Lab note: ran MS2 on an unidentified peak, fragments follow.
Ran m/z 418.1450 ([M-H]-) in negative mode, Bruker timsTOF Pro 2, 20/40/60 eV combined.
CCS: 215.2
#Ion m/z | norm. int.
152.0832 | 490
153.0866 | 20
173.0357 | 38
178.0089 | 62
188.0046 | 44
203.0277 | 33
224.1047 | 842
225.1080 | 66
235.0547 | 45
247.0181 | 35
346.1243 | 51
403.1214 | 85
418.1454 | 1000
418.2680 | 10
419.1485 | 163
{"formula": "C20H25N3O5S", "name": "ethyl 4-{[4-(2,4-dimethoxyphenyl)-1,3-thiazol-2-yl]carbamoyl}piperidine-1-carboxylate", "smiles": "CCOC(=O)N1CCC(C(=O)Nc2nc(-c3ccc(OC)cc3OC)cs2)CC1"}
